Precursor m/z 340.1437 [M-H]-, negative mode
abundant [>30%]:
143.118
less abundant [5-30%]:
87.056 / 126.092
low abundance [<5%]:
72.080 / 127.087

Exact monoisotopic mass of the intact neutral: 341.1506
Empirical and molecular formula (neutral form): C16H24ClN3O3
Write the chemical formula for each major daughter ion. 143.118 C7H15N2O-; 126.092 C7H12NO-; 87.056 C3H7N2O-; 72.080 C4H10N-
Can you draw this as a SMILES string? COc1cc(Cl)ccc1CNC(=O)NC(C)C(=O)NC(C)(C)C
Instrument: Bruker timsTOF Pro 2
CE: 40 eV
Collision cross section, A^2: 183.8
